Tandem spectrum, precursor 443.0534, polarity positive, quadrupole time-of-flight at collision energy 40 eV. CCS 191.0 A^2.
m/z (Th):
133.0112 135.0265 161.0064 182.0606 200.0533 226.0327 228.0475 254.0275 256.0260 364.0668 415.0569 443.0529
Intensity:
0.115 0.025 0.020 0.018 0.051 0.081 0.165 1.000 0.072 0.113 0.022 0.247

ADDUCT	[M+H]+
NEUTRAL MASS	442.0457
PRECURSOR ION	C21H16FN2O4S2+
FRAGMENTS	254.0275 C14H8NO2S+; 228.0475 C13H10NOS+; 226.0327 C13H8NOS+; 200.0533 C12H10NS+
FORMULA	C21H15FN2O4S2
RDBE	15
GROUPS	amide; benzene ring; furan; thiazole; aryl fluoride
SMILES	CS(=O)(=O)c1ccc(F)c(NC(=O)c2sc(-c3ccco3)nc2-c2ccccc2)c1
NAME	N-(2-fluoro-5-methanesulfonylphenyl)-2-(furan-2-yl)-4-phenyl-1,3-thiazole-5-carboxamide
